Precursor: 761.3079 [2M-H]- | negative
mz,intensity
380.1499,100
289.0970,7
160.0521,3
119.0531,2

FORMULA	C22H23NO5
PRECURSOR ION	C44H45N2O10-
FRAGMENTS	380.1499 C22H22NO5-; 160.0521 C10H8O2-
RDBE	12
GROUPS	carboxylic acid, amide, benzene ring, morpholine
SMILES	O=C(O)C1CN(C(=O)C2CC2c2ccc(OCc3ccccc3)cc2)CCO1
NAME	4-{2-[4-(benzyloxy)phenyl]cyclopropanecarbonyl}morpholine-2-carboxylic acid
INSTRUMENT	Bruker timsTOF Pro 2
COLLISION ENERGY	stepped 20/40/60 eV
CCS	272.2
